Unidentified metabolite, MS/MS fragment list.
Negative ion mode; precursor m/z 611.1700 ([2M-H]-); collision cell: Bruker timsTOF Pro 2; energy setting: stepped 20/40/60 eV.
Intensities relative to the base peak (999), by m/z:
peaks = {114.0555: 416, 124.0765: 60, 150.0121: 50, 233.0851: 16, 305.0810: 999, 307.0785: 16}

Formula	C14H15ClN4O2
Smiles	O=C(O)C1CCCN1Cc1cn(-c2ccc(Cl)cc2)nn1
